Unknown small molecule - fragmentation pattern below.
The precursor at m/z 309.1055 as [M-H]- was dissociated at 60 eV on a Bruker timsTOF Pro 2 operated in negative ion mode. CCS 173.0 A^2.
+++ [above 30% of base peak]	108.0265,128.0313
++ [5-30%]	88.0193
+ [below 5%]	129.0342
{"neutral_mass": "310.1129", "formula": "C15H16F2N2O3", "groups": "amide, benzene ring, aryl fluoride", "smiles": "CC1OC2(C)CC1(NC(=O)C(=O)Nc1cccc(F)c1F)C2"}
